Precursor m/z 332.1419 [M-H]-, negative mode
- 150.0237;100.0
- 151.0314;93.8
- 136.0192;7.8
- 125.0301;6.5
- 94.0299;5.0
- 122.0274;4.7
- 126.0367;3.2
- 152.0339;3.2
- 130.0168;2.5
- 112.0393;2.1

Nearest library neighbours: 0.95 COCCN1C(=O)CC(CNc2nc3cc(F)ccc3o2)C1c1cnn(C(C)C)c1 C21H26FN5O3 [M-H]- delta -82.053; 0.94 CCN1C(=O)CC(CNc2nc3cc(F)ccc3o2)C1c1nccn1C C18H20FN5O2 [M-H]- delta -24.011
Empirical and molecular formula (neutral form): C17H20FN3O3
Fragment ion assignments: 151.0314 C7H4FN2O-, 150.0237 C7H3FN2O-, 94.0299 C5H4NO-
Which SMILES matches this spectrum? O=C(NC1CC1)C(O)C1CCN(c2nc3cc(F)ccc3o2)CC1
So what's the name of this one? N-cyclopropyl-2-[1-(5-fluoro-1,3-benzoxazol-2-yl)piperidin-4-yl]-2-hydroxyacetamide
Instrument: Bruker timsTOF Pro 2
Collision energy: 60 eV
CCS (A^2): 185.4
